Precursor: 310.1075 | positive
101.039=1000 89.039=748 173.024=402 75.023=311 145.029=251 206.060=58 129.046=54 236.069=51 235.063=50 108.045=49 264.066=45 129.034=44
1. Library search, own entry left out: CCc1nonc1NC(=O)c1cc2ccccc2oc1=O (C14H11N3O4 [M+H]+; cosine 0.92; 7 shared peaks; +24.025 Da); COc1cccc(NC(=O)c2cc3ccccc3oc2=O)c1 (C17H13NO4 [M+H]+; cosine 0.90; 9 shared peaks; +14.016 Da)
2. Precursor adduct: [M+H]+
3. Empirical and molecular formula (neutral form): C18H15NO4
4. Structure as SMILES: CCOc1ccc(NC(=O)c2cc3ccccc3oc2=O)cc1
5. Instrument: Bruker timsTOF Pro 2
6. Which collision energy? 60 eV
7. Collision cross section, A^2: 173.1
